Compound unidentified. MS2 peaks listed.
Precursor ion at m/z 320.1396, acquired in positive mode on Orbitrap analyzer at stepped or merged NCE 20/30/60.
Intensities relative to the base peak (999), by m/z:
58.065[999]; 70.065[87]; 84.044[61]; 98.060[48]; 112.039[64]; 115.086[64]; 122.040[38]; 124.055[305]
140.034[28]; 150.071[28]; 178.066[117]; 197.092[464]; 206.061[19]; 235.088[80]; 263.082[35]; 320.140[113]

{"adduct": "[M+H]+", "formula": "C16H18FN3O3", "groups": "amide; lactam; benzene ring; aryl fluoride", "smiles": "O=C(NCC(=O)N1CCC1)C1CC(=O)N(c2ccc(F)cc2)C1"}
